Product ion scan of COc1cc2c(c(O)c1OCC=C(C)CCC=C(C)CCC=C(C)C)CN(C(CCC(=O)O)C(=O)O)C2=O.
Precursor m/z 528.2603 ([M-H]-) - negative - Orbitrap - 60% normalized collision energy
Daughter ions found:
137.024 3
177.006 17
178.014 6
191.022 4
192.030 33
205.037 28
206.045 25
207.053 8
220.061 100
